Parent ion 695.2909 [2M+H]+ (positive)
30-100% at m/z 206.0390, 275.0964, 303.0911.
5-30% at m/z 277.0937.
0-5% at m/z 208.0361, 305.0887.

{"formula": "C16H21N5O2S", "precursor_ion": "C32H43N10O4S2+", "fragments": "303.0911 C14H15N4O2S+, 275.0964 C13H15N4OS+, 206.0390 C9H8N3OS+", "smiles": "CCc1csc(-n2cc(C(=O)N3CCCC3C(=O)N(C)C)cn2)n1", "instrument": "Bruker timsTOF Pro 2", "collision_energy": "40 eV", "ccs": "253.4"}
